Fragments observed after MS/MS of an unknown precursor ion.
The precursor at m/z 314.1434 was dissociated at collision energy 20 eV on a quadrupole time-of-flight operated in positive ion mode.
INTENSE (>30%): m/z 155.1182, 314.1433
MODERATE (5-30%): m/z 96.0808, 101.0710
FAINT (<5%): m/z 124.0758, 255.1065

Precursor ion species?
[M+H]+
Neutral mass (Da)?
313.1357
Parent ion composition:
C15H22ClFN3O+
What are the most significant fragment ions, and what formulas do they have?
155.1182 C8H15N2O+, 101.0710 C4H9N2O+, 96.0808 C6H10N+
Annotation, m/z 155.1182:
C8H15N2O+
Which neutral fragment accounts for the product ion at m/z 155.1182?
C7H7ClFN
Which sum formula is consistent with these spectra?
C15H21ClFN3O
What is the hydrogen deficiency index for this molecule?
6
Moieties:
amide, secondary amine, tertiary amine, benzene ring, piperidine, aryl fluoride, aryl chloride
Identified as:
2-(4-{[(2-chloro-6-fluorophenyl)methyl]amino}piperidin-1-yl)-N-methylacetamide
Please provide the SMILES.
CNC(=O)CN1CCC(NCc2c(F)cccc2Cl)CC1
